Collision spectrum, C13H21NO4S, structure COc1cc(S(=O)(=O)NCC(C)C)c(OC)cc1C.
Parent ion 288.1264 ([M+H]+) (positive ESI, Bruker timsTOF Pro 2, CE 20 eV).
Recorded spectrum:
strong (>30%): 215.0378 [C9H11O4S+] 167.0710 151.0758 [C9H11O2+] 123.0810 [C8H11O+]
medium (5-30%): 139.0760 [C8H11O2+] 121.0653 [C8H9O+] 119.0497 [C8H7O+] 91.0549 [C7H7+]
weak (<5%): 288.1269 [C13H22NO4S+] 108.0575 [C7H8O+] 93.0702 [C7H9+]
Ion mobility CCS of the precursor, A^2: 164.6
